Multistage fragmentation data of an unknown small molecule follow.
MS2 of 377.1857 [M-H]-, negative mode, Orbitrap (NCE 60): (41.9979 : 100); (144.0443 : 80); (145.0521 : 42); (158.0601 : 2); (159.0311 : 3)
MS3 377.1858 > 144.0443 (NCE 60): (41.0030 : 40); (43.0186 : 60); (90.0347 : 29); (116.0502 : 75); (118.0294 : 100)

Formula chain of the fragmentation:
C23H25N2O3- -(C14H19NO2)-> C9H6NO-
{"formula": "C23H26N2O3", "class": "Organoheterocyclic compounds > Indoles and derivatives > Indoles", "smiles": "COc1ccc2[nH]cc(CCNC(=O)C3(c4ccccc4)CCOCC3)c2c1"}
